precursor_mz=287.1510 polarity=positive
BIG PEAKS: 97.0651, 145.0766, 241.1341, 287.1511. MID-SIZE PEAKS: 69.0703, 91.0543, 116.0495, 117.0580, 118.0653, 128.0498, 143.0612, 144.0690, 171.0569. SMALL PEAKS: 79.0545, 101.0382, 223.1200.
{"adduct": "[M+H]+", "neutral_mass": "286.1430", "formula": "C15H18N4O2", "precursor_ion": "C15H19N4O2+", "fragments": "143.0612 C9H7N2+; 128.0498 C9H6N+; 118.0653 C8H8N+; 97.0651 C6H9O+; 69.0703 C5H9+", "smiles": "c1cc(-n2cc(CO)nn2)ccc1NC(=O)C1CC1(C)C", "name": "(1S)-N-{4-[4-(hydroxymethyl)-1H-1,2,3-triazol-1-yl]phenyl}-2,2-dimethylcyclopropane-1-carboxamide", "instrument": "Bruker timsTOF Pro 2", "collision_energy": "20/40/60 eV combined", "ccs": "179.3"}
